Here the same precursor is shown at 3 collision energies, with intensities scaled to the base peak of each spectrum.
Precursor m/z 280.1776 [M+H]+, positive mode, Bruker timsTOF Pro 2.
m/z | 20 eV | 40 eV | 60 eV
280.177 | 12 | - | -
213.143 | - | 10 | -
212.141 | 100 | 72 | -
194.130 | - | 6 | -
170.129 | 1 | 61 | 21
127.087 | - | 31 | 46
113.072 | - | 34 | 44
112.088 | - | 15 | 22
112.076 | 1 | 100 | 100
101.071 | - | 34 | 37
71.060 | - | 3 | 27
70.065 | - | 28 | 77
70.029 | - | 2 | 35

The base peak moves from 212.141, C10H18N3O2+, at the lowest energy to 112.076, C6H10NO+, at the highest.
Fragments: 212.141 C10H18N3O2+, 170.129 C8H16N3O+, 127.087 C6H11N2O+, 113.072 C5H9N2O+, 112.088 C5H10N3+, 112.076 C6H10NO+, 101.071 C4H9N2O+, 71.060 C3H7N2+
Formula: C13H21N5O2
Smiles: CC(=O)N1CCN(C(=O)NC(C)Cn2ccnc2)CC1
Name: 4-acetyl-N-[1-(1H-imidazol-1-yl)propan-2-yl]piperazine-1-carboxamide
